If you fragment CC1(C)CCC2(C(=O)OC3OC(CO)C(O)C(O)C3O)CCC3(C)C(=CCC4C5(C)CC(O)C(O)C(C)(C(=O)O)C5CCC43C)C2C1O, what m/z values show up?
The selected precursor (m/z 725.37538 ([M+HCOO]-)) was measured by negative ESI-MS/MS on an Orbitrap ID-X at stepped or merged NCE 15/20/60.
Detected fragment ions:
59.01347|100.0, 71.01351|57.1, 89.02409|39.3, 101.02400|33.7, 437.30385|69.8, 455.31498|33.4, 679.36879|99.2
